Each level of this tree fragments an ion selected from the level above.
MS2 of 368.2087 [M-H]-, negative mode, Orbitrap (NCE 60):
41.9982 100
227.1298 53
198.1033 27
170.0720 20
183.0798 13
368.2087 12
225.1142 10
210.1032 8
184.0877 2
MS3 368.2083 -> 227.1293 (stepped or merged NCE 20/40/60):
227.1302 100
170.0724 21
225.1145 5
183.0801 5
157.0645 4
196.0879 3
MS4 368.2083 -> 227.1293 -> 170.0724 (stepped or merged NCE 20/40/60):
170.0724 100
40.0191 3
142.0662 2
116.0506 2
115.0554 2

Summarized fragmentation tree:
C20H26N5O2- -(C7H11NO2)-> C13H15N4- -(C3H7N)-> C10H8N3-
Formula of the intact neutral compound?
C20H27N5O2
What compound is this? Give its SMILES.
CN(C(=O)N1CCC(c2nc(-c3ccccc3)n[nH]2)CC1)C1CCOCC1
Identify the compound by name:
N-methyl-N-(oxan-4-yl)-4-(3-phenyl-1H-1,2,4-triazol-5-yl)piperidine-1-carboxamide
